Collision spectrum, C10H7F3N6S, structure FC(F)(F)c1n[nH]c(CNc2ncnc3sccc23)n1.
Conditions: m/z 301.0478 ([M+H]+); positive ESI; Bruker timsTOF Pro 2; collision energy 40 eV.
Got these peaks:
| m/z | rel. int. |
|---|---|
| 124.010 | 3 |
| 135.002 | 5 |
| 137.018 | 7 |
| 150.028 | 7 |
| 152.028 | 13 |
| 164.029 | 100 |
| 301.049 | 6 |
